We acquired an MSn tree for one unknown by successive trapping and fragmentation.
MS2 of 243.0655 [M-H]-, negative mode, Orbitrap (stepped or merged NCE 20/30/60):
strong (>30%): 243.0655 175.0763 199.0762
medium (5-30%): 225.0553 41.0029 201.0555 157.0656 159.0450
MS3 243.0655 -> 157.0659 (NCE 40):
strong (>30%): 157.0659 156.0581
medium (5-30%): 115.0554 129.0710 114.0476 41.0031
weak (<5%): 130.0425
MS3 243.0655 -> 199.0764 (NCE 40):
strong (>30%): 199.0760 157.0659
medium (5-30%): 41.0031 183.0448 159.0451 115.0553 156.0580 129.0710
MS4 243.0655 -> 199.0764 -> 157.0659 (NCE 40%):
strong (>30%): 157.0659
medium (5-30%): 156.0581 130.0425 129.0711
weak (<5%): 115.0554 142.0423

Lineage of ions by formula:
C14H11O4- -(CO2)-> C13H11O2- -(C2H2O)-> C11H9O-
{"formula": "C14H12O4", "class": "Phenylpropanoids and polyketides > Stilbenes", "np_class": "Shikimates and Phenylpropanoids; Stilbenoids", "smiles": "Oc1ccc(C=Cc2cc(O)cc(O)c2)c(O)c1", "name": "Oxyresveratrol", "main_family": "Moraceae"}
